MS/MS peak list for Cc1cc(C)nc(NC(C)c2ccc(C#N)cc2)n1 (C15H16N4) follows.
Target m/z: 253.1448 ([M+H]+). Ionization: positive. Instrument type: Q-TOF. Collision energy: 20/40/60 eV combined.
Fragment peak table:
77.0388 ... 13, 82.0655 ... 6, 103.0550 ... 29, 107.0612 ... 20, 124.0880 ... 100, 130.0662 ... 44, 253.1455 ... 29
